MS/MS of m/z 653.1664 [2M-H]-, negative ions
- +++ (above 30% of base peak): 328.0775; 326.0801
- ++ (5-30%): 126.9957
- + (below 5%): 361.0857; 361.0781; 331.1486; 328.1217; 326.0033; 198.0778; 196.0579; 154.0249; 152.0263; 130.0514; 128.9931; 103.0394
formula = C15H18ClNO5
smiles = CCC(Oc1ccccc1Cl)C(=O)N1CCOC(C(=O)O)C1
instrument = Bruker timsTOF Pro 2
collision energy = stepped 20/40/60 eV
ccs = 235.1
